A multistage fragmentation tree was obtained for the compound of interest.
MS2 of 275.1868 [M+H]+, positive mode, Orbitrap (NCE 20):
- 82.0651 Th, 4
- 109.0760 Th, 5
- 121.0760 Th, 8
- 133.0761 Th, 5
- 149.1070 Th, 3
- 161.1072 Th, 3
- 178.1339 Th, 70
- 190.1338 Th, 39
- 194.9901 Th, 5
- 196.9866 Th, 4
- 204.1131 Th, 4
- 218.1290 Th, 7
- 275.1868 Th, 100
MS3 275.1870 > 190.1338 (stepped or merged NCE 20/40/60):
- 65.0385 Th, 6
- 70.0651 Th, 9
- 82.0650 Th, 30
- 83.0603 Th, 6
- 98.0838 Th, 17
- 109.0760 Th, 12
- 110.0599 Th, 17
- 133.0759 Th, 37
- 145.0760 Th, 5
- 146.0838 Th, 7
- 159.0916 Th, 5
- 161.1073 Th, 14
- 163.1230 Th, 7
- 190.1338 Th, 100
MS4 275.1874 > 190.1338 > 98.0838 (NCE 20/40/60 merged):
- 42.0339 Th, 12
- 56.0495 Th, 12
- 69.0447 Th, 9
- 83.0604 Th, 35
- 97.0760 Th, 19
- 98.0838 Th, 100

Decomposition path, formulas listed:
C15H23N4O+ -(C4H7NO)-> C11H16N3+ -(C6H6N)-> C5H10N2+
Formula:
C15H22N4O
What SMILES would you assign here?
CN1CCN(c2ncccc2CNC(=O)C2CC2)CC1
